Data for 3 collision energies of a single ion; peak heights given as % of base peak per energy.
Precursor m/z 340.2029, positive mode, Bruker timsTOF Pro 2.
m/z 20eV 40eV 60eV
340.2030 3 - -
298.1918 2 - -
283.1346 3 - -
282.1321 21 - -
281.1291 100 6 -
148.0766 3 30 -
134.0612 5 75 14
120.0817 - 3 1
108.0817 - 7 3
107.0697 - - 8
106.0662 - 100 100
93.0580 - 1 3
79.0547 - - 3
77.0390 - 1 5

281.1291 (C17H17N2O2+) is most intense at low collision energy but is overtaken by 106.0662 (C7H8N+) at high collision energy.
adduct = [M+H]+
fragments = 281.1291 C17H17N2O2+; 148.0766 C9H10NO+; 134.0612 C8H8NO+; 106.0662 C7H8N+
formula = C20H25N3O2
smiles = CC(=O)Nc1ccc(CNc2ccc(C(=O)NC(C)C)c(C)c2)cc1
